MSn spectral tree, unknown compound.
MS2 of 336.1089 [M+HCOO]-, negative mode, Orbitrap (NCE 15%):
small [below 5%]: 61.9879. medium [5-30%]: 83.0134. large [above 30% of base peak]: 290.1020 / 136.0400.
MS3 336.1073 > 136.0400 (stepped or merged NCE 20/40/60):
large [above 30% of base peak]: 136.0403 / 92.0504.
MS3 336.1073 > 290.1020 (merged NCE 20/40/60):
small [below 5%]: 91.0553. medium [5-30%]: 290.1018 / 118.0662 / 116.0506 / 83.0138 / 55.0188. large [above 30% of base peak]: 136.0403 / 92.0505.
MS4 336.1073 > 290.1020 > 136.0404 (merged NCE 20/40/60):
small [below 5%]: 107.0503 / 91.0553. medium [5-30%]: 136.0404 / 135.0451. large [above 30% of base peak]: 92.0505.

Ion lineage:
C16H18NO7- -(C9H12O5)-> C7H6NO2-
C16H18NO7- -(CH2O2)-> C15H16NO5- -(C8H10O3)-> C7H6NO2-
Proposed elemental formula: C15H17NO5. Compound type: Benzoic acids and derivatives. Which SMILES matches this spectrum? CC=CC(O)C1OC(=O)CC1Nc1ccc(C(=O)O)cc1.
